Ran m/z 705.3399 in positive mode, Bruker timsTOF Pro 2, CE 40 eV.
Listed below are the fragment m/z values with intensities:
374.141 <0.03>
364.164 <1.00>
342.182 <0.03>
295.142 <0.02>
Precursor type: [2M+Na]+. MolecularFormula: C19H23N3O3. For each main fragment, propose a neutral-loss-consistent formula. 364.164 C19H23N3NaO3+. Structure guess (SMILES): c1ccc(C(CC)C(=O)N2CCC(NC(=O)c3ccon3)CC2)cc1.
